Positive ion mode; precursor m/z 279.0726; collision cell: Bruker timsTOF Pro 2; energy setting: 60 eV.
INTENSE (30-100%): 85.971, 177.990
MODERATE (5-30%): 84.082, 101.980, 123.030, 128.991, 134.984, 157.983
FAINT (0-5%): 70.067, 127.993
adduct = [M+H]+
formula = C9H12F2N4O2S
smiles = FC(F)c1nnc(NC(=O)N2CC(O)(CC)C2)s1
